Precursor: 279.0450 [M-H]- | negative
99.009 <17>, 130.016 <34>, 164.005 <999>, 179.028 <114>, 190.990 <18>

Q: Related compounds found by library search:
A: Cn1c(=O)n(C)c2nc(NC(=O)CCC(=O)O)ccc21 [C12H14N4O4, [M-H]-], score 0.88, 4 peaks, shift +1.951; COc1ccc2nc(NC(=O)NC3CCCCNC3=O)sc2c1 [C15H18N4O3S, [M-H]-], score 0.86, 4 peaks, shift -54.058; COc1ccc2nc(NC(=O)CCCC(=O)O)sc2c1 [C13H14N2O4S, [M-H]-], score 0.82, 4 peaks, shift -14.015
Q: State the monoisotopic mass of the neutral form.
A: 280.0518
Q: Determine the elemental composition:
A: C12H12N2O4S
Q: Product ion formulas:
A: 179.028 C8H7N2OS-; 164.005 C7H4N2OS-
Q: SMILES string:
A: COc1ccc2nc(NC(=O)CCC(=O)O)sc2c1
Q: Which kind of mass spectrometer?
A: Bruker timsTOF Pro 2
Q: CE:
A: 40 eV
Q: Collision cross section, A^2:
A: 224.9
